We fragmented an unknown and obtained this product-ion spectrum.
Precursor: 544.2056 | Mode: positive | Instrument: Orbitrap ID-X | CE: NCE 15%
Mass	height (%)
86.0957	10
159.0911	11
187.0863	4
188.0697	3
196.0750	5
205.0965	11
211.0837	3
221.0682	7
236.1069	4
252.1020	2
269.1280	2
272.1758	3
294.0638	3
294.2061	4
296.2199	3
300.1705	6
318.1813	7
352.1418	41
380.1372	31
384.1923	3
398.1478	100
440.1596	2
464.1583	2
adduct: [M+H]+
neutral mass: 543.1982
precursor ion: C23H35N3O10P+
fragments: 398.1478 C17H25N3O6P+, 380.1372 C17H23N3O5P+, 352.1418 C16H23N3O4P+
neutral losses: C6H10O4 (an anhydro-deoxyhexose) to 398.1478
diagnostic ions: 159.0911 = tryptophan immonium
formula: C23H34N3O10P
rdbe: 9
class: Organic acids and derivatives > Carboxylic acids and derivatives > Amino acids, peptides, and analogues
np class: Amino acids and Peptides / Small peptides
groups: carboxylic acid; amide; alcohol; benzene ring; indole
name: phosphoramidon
smiles: CC(C)CC(NP(=O)(O)OC1OC(C)C(O)C(O)C1O)C(=O)NC(Cc1c[nH]c2ccccc12)C(=O)O
main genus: Streptomyces
